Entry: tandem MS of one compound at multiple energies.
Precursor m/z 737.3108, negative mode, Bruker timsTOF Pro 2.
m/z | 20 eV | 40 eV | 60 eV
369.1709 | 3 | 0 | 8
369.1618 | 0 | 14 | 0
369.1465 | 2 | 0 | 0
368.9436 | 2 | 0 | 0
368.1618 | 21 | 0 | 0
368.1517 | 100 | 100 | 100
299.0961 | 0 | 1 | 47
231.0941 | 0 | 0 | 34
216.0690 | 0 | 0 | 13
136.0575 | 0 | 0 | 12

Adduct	[2M-H]-
Formula	C19H20FN5O2
Smiles	Cc1cc(C(=O)N2CCN(c3ccc(F)cc3)CC2)c2c(=O)[nH]n(C)c2n1
